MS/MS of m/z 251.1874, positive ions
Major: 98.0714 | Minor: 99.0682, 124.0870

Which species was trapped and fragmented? [M+H]+. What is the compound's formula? C13H22N4O. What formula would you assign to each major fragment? 98.0714 C4H8N3+. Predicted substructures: amide. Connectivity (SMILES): CCC(C)CC(=O)N1CC(n2nc(C)nc2C)C1. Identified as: 1-[3-(3,5-dimethyl-1H-1,2,4-triazol-1-yl)azetidin-1-yl]-3-methylpentan-1-one. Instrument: Bruker timsTOF Pro 2. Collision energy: 60 eV. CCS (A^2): 170.1.
